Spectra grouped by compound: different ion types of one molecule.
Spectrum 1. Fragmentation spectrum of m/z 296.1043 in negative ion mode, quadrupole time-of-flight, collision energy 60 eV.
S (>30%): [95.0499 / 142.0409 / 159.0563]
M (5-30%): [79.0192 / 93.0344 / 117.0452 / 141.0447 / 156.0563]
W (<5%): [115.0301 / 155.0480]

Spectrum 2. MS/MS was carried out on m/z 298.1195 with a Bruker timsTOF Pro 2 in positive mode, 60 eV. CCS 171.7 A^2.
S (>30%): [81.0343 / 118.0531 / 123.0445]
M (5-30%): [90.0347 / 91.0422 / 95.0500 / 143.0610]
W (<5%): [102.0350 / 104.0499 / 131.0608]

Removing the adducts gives 297.1116 from 296.1043 as [M-H]-; 297.1122 from 298.1195 as [M+H]+.
formula: C16H15N3O3
fragments: from the [M-H]- precursor, 156.0563 C9H6N3-, 142.0409 C8H4N3-, 117.0452 C7H5N2-, 95.0499 C6H7O-, 93.0344 C6H5O-
smiles: CC(=O)Nc1ccccc1-c1noc(-c2cc(C)oc2C)n1
